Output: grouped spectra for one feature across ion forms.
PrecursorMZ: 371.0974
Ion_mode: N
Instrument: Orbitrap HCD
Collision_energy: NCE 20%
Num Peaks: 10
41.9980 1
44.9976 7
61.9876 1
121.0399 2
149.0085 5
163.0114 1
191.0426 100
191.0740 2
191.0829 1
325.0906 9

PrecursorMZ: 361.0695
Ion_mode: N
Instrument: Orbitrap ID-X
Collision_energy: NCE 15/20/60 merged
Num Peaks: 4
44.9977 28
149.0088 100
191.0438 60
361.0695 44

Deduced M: 326.0992 from 371.0974 as [M+HCOO]-; 326.1001 from 361.0695 as [M+Cl]-.
1. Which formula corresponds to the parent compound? C14H13F3N4O2
2. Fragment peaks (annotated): from the [M+HCOO]- precursor, 325.0906 C14H12F3N4O2-
3. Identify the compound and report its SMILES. CC(C(=O)NCc1ccncc1)n1nc(C(F)(F)F)ccc1=O
